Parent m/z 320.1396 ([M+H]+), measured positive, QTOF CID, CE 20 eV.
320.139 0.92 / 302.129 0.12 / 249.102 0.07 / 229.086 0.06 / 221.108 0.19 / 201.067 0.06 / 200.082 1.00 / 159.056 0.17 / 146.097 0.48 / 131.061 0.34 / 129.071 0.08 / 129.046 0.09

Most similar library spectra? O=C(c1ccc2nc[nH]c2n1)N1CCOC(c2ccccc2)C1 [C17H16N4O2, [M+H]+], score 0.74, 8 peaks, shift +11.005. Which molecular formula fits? C19H17N3O2. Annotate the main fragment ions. 302.129 C19H16N3O+, 201.067 C11H9N2O2+, 200.082 C11H10N3O+, 159.056 C9H7N2O+, 146.097 C10H12N+, 131.061 C8H7N2+, 129.071 C10H9+, 129.046 C8H5N2+. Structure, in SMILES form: c1ccc2ncc(C(=O)N3CCOC(c4ccccc4)C3)nc2c1.
